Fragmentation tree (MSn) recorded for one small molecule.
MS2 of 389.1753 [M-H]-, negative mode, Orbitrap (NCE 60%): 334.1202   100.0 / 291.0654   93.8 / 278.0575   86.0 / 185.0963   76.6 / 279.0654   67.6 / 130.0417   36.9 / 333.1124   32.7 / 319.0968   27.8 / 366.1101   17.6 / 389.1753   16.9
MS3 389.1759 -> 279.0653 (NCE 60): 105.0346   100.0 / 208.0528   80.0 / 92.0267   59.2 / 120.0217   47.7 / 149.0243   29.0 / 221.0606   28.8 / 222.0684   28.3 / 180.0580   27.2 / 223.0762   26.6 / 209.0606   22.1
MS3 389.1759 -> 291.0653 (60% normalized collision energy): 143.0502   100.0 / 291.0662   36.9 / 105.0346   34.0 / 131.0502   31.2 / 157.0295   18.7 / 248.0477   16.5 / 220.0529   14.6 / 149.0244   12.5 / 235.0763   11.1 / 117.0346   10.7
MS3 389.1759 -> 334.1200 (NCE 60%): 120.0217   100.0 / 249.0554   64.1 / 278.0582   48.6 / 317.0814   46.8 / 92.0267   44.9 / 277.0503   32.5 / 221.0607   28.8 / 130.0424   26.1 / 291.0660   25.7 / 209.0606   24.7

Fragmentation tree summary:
C25H25O4- -(C8H14)-> C17H11O4-
C25H25O4- -(C4H7)-> C21H18O4-
{"formula": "C25H26O4", "class": "Phenylpropanoids and polyketides > Flavonoids", "smiles": "CC(C)=CCc1cc(-c2cc(=O)c3cc(CC=C(C)C)c(O)cc3o2)ccc1O", "name": "Licoflavone B", "reported_from": "Glycyrrhiza inflata, Glycyrrhiza glabra"}
